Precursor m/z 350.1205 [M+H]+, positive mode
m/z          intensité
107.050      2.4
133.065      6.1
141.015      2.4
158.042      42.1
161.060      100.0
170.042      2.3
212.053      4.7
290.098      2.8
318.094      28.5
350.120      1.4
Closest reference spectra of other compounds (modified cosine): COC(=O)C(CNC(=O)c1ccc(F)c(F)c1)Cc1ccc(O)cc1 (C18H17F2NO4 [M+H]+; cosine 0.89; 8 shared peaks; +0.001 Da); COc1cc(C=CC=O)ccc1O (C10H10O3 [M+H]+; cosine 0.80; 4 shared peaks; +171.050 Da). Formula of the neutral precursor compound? C18H17F2NO4. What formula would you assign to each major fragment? 318.094 C17H14F2NO3+; 161.060 C10H9O2+; 158.042 C7H6F2NO+. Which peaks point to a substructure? 107.050 = hydroxybenzyl. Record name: methyl 3-[(2,6-difluorophenyl)formamido]-2-[(4-hydroxyphenyl)methyl]propanoate. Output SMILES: COC(=O)C(CNC(=O)c1c(F)cccc1F)Cc1ccc(O)cc1. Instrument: Bruker timsTOF Pro 2. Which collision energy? 20 eV. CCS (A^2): 171.1.
